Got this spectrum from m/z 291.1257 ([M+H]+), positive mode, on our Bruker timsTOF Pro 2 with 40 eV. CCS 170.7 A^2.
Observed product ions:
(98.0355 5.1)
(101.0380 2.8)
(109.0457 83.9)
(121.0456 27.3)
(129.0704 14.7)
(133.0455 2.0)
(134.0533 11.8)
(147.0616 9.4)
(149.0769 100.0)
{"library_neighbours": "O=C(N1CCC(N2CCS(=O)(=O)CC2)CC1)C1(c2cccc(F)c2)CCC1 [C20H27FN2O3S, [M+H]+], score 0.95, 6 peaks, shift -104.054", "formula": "C14H15FN4O2", "fragments": "149.0769 C10H10F+, 147.0616 C10H8F+, 134.0533 C9H7F+, 129.0704 C10H9+, 121.0456 C8H6F+, 109.0457 C7H6F+", "smiles": "O=C(NCc1n[nH]c(=O)[nH]1)C1(c2cccc(F)c2)CCC1"}
